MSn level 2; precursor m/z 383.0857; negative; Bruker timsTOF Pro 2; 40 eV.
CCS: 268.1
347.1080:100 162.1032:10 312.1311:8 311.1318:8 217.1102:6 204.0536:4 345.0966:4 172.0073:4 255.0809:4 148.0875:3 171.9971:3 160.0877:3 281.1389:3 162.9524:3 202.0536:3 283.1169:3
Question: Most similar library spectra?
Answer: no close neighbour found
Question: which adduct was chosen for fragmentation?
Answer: [M+Cl]-
Question: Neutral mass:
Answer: 348.1153
Question: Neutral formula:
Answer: C17H18ClFN4O
Question: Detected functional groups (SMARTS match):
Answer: amide, benzene ring, piperidine, aryl fluoride, aryl chloride
Question: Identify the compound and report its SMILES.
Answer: O=C(c1ccc(F)c(Cl)c1)N1CCCC(c2n[nH]c(C3CC3)n2)C1
Question: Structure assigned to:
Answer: 1-(3-chloro-4-fluorobenzoyl)-3-(5-cyclopropyl-1H-1,2,4-triazol-3-yl)piperidine
